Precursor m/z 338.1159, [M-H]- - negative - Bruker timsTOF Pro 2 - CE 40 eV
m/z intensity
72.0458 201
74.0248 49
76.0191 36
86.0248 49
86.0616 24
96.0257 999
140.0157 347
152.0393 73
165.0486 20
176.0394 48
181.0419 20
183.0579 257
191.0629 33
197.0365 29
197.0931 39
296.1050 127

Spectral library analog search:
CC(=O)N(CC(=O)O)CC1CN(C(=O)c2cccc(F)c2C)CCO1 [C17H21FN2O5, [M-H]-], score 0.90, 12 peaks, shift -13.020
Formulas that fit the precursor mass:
C15H18FN3O5 (+0.4 ppm), C11H17N9O2S (+1.7 ppm), C18H23ClFNS (+2.4 ppm), C10H21N5O6S (+5.7 ppm), C15H18F5NO2 (-7.6 ppm); 60 CHNOPSFCl formulas within 10 ppm
Formula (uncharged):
C15H18FN3O5
Which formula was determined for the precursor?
C15H17FN3O5-
Peak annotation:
296.1050 C13H15FN3O4-, 183.0579 C8H8FN2O2-, 176.0394 C9H5FN2O-, 152.0393 C7H5FN2O-, 96.0257 C5H3FN-, 86.0248 C3H4NO2-, 74.0248 C2H4NO2-, 72.0458 C3H6NO-
Moieties:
carboxylic acid; amide; pyridine; morpholine; aryl fluoride
Q: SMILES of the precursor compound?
CC(=O)N(CC(=O)O)CC1CN(C(=O)c2cncc(F)c2)CCO1
